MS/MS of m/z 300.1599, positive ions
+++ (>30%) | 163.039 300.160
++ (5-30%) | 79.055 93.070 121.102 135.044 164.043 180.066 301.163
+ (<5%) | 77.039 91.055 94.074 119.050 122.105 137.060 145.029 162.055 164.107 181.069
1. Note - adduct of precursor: [M+H]+
2. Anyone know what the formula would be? C18H21NO3
3. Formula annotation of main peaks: 180.066 C9H10NO3+; 163.039 C9H7O3+; 121.102 C9H13+; 93.070 C7H9+; 79.055 C6H7+
4. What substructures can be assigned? carboxylic acid; amide; benzene ring; piperidine
5. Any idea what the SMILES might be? C12CC3CC(C1)N(C(=O)c1ccc(C)c(C(=O)O)c1)C(C2)C3
6. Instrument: Bruker timsTOF Pro 2
7. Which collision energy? 40 eV
8. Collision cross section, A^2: 173.4
